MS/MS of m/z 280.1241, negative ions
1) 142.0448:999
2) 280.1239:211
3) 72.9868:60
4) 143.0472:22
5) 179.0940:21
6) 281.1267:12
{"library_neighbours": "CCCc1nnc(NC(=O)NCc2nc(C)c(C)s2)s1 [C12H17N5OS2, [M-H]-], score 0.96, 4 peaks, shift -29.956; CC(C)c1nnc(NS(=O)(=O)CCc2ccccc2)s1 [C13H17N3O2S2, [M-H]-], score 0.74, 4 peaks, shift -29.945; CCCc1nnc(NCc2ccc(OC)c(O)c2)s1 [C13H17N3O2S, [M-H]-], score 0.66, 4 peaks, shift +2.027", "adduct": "[M-H]-", "formula": "C12H19N5OS", "fragments": "142.0448 C5H8N3S-", "groups": "tertiary amine; urea", "smiles": "CC(C)c1nnc(NC(=O)NCCN2CC=CC2)s1", "instrument": "Bruker timsTOF Pro 2", "collision_energy": "20/40/60 eV combined", "ccs": "174.6"}
